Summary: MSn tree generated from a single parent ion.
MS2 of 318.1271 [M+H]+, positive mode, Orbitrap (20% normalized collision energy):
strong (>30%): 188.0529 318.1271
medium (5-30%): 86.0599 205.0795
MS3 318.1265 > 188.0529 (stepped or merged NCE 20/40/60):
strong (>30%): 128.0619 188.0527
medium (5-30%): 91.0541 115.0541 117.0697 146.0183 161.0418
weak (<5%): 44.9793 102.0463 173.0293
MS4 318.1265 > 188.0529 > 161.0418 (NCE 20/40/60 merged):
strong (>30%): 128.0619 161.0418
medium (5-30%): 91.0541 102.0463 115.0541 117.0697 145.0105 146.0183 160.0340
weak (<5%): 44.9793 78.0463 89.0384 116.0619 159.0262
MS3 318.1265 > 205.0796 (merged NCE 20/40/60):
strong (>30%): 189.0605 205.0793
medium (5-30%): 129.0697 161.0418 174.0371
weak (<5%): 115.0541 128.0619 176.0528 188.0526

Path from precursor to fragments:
C16H20N3O2S+ -(C5H10N2O2)-> C11H10NS+ -(CHN)-> C10H9S+
C16H20N3O2S+ -(C5H7NO2)-> C11H13N2S+
formula	C16H19N3O2S
smiles	Cc1ncsc1-c1ccc(CNC(=O)C2CC(O)CN2)cc1
